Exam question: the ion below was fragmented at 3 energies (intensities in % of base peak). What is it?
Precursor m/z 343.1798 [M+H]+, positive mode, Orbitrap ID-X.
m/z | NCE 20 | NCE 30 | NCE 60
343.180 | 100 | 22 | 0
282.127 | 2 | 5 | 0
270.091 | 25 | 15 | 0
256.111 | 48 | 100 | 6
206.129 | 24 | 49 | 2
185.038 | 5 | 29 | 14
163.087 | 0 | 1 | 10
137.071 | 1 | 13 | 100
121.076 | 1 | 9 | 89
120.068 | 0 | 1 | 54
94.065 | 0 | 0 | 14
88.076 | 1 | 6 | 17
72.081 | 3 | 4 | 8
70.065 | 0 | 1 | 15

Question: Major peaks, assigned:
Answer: 270.091 C11H16N3O3S+; 256.111 C11H18N3O2S+; 206.129 C11H16N3O+; 185.038 C7H9N2O2S+; 163.087 C9H11N2O+; 121.076 C7H9N2+; 120.068 C7H8N2+; 94.065 C6H8N+
Question: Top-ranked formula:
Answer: C15H26N4O3S
Question: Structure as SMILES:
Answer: CCN(CC)S(=O)(=O)c1ccc(N2CCN(CCO)CC2)nc1
